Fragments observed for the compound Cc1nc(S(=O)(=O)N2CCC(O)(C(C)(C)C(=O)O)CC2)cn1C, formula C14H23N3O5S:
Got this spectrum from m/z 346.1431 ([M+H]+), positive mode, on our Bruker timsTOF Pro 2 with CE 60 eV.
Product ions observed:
strong (>30%): 95.0610 [C5H7N2+] 108.0817 159.0235
medium (5-30%): 80.0502 [C5H6N+] 82.0661 [C5H8N+] 91.0548 [C7H7+] 115.0330 [C4H7N2S+] 122.0974 [C8H12N+] 123.1050 [C8H13N+] 177.0335
weak (<5%): 74.0067 [C2H4NS+] 77.0394 [C6H5+] 79.0547 [C6H7+] 93.0576 96.0825 101.0175 [C3H5N2S+] 105.0709 [C8H9+] 106.0661 107.0732 111.0563
Collision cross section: 176.7
